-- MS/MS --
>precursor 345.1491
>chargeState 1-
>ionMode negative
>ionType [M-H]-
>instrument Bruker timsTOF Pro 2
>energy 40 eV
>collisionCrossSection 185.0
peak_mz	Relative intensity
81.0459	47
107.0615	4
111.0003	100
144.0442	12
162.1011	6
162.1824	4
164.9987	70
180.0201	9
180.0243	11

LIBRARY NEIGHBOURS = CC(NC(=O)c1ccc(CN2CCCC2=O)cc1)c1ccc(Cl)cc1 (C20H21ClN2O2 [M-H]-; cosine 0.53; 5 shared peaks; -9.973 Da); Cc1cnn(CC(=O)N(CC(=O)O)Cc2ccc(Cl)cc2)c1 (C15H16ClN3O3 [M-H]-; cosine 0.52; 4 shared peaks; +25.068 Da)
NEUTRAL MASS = 346.1560
FORMULA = C18H23ClN4O
PRECURSOR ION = C18H22ClN4O-
FRAGMENTS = 144.0442 C9H6NO-; 111.0003 C6H4Cl-; 107.0615 C6H7N2-; 81.0459 C4H5N2-
SMILES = c1(C2CCN(C(=O)NC(C)c3ccc(Cl)cc3)CC2)cncn1C
